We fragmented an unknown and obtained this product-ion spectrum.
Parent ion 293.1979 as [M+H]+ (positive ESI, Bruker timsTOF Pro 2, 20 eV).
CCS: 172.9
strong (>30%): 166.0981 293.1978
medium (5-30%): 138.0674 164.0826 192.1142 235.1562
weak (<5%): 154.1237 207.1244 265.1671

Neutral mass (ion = [M+H]+): 293.1979 - 1.0073 = 292.1906 Da.
Tolerance 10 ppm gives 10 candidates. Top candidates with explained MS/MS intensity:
C12H25FN4O3 -1.5 ppm, 99%
C15H24N4O2 +2.4 ppm, 100%
C13H29N2O3P -3.3 ppm, 100%
C10H25ClN8 +5.3 ppm, 97%
Equal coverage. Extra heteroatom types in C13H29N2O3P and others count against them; C15H24N4O2 stands (+2.4 ppm, RDBE 6).
Major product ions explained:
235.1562 C12H19N4O+, loss of C3H6O
192.1142 C10H14N3O+, loss of C5H11NO
166.0981 C8H12N3O+, loss of C7H13NO
164.0826 C8H10N3O+, loss of C7H15NO
154.1237 C9H16NO+, loss of C6H9N3O
138.0674 C6H8N3O+, loss of C9H17NO
These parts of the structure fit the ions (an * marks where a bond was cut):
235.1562 *CCN1CCN(c2ccc(OCC)nn2)CC1
192.1142 *CCN(CC*)c1ccc(OCC)nn1
154.1237 *CCN(CC*)CCOC1CC1
138.0674 *N(*)c1ccc(OCC)nn1
Compound: C1CN(CCOC2CC2)CCN1c1ccc(OCC)nn1; Formula: C15H24N4O2
